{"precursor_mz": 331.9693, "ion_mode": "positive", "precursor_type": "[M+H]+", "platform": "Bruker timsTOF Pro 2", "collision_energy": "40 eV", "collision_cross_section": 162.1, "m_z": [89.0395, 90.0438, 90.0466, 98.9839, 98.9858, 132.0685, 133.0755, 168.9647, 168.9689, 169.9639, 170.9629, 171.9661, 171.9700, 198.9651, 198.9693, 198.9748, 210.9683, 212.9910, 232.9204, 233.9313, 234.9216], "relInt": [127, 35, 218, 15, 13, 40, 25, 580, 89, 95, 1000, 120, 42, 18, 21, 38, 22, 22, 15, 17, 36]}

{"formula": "C10H10BrN3O3S", "smiles": "n1onc(NS(=O)(=O)c2ccc(Br)cc2C)c1C", "name": "4-bromo-2-methyl-N-(4-methyl-1,2,5-oxadiazol-3-yl)benzene-1-sulfonamide"}
